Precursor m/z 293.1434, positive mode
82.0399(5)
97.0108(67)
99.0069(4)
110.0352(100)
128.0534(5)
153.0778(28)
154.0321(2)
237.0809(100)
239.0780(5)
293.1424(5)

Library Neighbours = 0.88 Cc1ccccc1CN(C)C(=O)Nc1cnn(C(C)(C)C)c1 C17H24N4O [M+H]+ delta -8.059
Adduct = [M+H]+
Candidate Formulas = C14H20N4OS (+1.2 ppm), C11H21FN4O2S (-2.7 ppm), C12H22FN2O3P (+3.1 ppm); 23 CHNOPSFCl formulas within 10 ppm
Formula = C14H20N4OS
Smiles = CN(Cc1cccs1)C(=O)Nc1cnn(C(C)(C)C)c1
Instrument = Bruker timsTOF Pro 2
Collision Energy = stepped 20/40/60 eV
Ccs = 173.1
